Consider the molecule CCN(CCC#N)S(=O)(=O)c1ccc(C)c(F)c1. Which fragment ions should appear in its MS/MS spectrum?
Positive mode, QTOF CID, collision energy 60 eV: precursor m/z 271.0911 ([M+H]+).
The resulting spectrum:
83.0305 ... 1.00; 89.0399 ... 0.12; 109.0459 ... 0.72 <C7H6F+>
